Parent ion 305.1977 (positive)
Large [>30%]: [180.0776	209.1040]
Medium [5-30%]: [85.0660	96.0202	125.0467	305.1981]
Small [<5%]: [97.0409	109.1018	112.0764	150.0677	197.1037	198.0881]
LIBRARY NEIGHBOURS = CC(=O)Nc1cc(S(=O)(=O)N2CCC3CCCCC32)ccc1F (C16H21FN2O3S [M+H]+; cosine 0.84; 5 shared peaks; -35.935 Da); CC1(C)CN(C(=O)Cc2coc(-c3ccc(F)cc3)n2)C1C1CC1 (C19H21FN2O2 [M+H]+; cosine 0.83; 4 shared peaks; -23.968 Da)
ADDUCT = [M+H]+
CANDIDATE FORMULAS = C16H24N4O2 (+1.6 ppm), C14H29N2O3P (-3.8 ppm), C15H29ClN2O2 (-4.4 ppm), C13H28N4O2S (-9.4 ppm); 12 CHNOPSFCl formulas within 10 ppm
FORMULA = C16H24N4O2
FRAGMENTS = 209.1040 C9H13N4O2+; 180.0776 C8H10N3O2+; 125.0467 C4H5N4O+; 96.0202 C3H2N3O+; 85.0660 C5H9O+
GROUPS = amide
NAME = 4-(2-cyclopropyl-3,3-dimethylazetidine-1-carbonyl)-1-(oxan-4-yl)-1H-1,2,3-triazole
SMILES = n1nc(C(=O)N2CC(C)(C)C2C2CC2)cn1C1CCOCC1
INSTRUMENT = Bruker timsTOF Pro 2
COLLISION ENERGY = 20/40/60 eV combined
CCS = 178.0
